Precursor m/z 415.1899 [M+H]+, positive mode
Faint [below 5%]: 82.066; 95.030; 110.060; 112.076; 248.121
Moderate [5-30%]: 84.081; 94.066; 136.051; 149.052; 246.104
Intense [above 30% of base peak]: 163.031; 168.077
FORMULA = C20H23FN6O3
PRECURSOR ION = C20H24FN6O3+
FRAGMENTS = 246.104 C13H13FN3O+; 168.077 C7H10N3O2+; 163.031 C8H4FN2O+
SMILES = o1nc(-c2cccc(F)c2)nc1C1CCCN(C(=O)Nc2cnn(CCOC)c2)C1
NAME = 3-[3-(3-fluorophenyl)-1,2,4-oxadiazol-5-yl]-N-[1-(2-methoxyethyl)-1H-pyrazol-4-yl]piperidine-1-carboxamide
INSTRUMENT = Bruker timsTOF Pro 2
COLLISION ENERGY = 40 eV
CCS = 194.8
